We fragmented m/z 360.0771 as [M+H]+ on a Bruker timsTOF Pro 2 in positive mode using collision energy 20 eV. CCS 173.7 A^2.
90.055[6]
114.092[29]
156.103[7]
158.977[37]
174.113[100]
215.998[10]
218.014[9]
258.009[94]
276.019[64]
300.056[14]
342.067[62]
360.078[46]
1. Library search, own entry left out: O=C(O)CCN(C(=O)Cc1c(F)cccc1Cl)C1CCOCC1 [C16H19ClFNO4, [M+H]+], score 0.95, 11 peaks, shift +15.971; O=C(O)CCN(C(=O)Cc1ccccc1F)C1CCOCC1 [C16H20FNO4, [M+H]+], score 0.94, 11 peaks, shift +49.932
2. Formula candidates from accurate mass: C15H11ClFN7O (+0.2 ppm), C16H19Cl2NO4 (+2.0 ppm), C9H15F2N5O6S (-3.6 ppm), C10H19ClF4NO4P (+6.1 ppm), C13H18ClF3NO3P (+9.3 ppm); 120 CHNOPSFCl formulas within 10 ppm
3. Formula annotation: C16H19Cl2NO4
4. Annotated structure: O=C(O)CCN(C(=O)Cc1c(Cl)cccc1Cl)C1CCOCC1
